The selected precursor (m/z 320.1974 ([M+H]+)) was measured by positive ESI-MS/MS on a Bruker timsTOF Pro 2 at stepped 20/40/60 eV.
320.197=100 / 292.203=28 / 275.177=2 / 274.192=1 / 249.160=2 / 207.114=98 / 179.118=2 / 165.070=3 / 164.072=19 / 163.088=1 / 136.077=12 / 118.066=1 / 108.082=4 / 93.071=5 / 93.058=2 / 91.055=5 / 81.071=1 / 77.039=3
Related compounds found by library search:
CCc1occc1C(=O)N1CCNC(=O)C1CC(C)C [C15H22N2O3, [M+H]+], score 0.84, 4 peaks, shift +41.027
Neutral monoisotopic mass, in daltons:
319.1896
Possible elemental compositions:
C17H25N3O3 (+1.7 ppm), C12H26ClN7O (+4.3 ppm), C12H23F2N7O (-9.7 ppm); 16 CHNOPSFCl formulas within 10 ppm
Determine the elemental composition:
C17H25N3O3
2D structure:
CC(C)CC1C(=O)NCCN1C(=O)c1cc(C(C)C)[nH]c(=O)c1
